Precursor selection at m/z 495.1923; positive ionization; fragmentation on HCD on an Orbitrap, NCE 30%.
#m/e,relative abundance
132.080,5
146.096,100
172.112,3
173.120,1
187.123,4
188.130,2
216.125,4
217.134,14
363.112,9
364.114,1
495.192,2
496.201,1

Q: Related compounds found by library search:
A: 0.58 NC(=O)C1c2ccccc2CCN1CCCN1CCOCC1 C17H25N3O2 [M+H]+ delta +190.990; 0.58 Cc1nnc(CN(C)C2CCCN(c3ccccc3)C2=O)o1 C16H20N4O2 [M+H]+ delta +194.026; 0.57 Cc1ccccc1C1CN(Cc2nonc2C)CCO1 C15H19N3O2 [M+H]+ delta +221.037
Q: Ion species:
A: [M]+
Q: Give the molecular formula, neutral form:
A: C25H29N5O4S
Q: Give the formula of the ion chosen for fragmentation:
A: C25H29N5O4S+
Q: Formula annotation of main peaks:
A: 363.112 C16H19N4O4S+, 217.134 C13H17N2O+, 187.123 C12H15N2+, 146.096 C10H12N+, 132.080 C9H10N+
Q: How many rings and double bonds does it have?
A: 14
Q: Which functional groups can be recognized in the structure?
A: amide; aniline nitrogen; sulfonamide; benzene ring; pyrrolidine
Q: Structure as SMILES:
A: O=C(NCCCN1CCCc2ccccc21)c1nnc(-c2ccc(S(=O)(=O)N3CCCC3)cc2)o1
